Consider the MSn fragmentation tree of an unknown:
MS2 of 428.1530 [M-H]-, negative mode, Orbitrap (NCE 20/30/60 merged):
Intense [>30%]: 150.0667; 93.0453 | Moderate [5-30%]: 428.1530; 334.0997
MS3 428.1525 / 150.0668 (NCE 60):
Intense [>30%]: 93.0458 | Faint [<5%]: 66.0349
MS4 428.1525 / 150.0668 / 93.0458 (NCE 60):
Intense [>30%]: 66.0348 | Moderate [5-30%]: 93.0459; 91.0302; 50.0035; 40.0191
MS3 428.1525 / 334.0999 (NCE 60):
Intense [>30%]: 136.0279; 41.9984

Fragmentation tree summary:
C24H19FN5O2-, minus C17H11FN2O gives C7H8N3O-, minus C2H3NO gives C5H5N2-
C24H19FN5O2-, minus C5H6N2 gives C19H13FN3O2-
{"formula": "C24H20FN5O2", "smiles": "O=C(Cc1cn(-c2ccccc2)nc1-c1ccc(F)cc1)NCC(=O)Nc1cccnc1"}
